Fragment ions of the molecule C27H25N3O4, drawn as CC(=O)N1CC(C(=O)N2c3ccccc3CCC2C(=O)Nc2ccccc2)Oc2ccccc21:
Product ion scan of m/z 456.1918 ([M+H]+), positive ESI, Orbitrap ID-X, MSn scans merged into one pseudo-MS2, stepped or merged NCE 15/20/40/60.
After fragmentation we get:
- ABUNDANT: 134.060, 132.081, 335.139
- LESS ABUNDANT: 363.134, 176.071, 106.065, 79.054
- LOW ABUNDANCE: 156.081, 307.144, 95.049, 65.038, 77.038, 117.057
